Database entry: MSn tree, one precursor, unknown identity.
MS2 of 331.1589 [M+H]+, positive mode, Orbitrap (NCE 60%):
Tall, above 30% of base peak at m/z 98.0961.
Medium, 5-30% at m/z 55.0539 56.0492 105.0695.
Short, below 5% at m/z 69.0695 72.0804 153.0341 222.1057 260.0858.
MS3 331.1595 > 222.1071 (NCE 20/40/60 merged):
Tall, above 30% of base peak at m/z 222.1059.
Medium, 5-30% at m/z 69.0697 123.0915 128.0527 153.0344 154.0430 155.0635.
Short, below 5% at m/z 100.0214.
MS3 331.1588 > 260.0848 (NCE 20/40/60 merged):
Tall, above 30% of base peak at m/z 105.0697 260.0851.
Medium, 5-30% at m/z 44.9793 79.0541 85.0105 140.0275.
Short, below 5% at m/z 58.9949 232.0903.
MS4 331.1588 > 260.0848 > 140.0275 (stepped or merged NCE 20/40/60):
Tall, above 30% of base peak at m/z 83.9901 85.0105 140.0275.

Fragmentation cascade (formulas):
C17H23N4OS+ -(C4H9N)-> C13H14N3OS+ -(C8H8O)-> C5H6N3S+
- Candidate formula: C17H22N4OS
- What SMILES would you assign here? Cc1ccccc1Cc1n[nH]c(SCCN2CCCC2)nc1=O
